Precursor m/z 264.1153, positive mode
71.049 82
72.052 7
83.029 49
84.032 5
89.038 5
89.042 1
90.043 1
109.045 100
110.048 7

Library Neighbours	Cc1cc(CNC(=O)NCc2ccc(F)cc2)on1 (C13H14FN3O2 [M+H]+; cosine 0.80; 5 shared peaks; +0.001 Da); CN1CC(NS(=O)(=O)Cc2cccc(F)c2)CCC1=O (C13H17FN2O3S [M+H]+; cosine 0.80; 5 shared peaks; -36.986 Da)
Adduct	[M+H]+
Candidate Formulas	C11H19FNO3P (-2.4 ppm), C13H14FN3O2 (+3.9 ppm), C7H16F3N3O4 (-4.8 ppm), C10H18ClF4N (+6.2 ppm); 16 CHNOPSFCl formulas within 10 ppm
Formula	C13H14FN3O2
Smiles	Fc1cccc(CNc2nnc(C3CCCO3)o2)c1
Instrument	Bruker timsTOF Pro 2
Collision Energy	60 eV
Ccs	160.7
